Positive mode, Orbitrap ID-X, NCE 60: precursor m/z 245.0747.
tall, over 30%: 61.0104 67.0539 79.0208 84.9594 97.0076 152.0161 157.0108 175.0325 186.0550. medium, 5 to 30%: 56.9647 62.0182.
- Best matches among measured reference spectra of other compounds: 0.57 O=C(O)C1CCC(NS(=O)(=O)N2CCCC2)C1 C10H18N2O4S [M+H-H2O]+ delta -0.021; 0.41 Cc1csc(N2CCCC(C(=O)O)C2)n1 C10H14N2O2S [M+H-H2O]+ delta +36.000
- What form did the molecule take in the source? [M+H-H2O]+
- Formula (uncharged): C13H14N2O2S
- Annotate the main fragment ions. 175.0325 C9H7N2S+, 67.0539 C5H7+
- Functional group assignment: carboxylic acid, benzene ring, piperidine, thiazole
- Any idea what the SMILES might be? n1c(N2CCCC(C(=O)O)C2)sc2ccccc12
